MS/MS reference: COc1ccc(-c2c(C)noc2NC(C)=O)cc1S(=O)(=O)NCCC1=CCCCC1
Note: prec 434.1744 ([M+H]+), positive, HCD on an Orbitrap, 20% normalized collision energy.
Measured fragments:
109.1010:41 162.0547:61 267.0432:100 270.0428:53 279.0435:41 285.0540:61 327.0641:79 375.1364:51
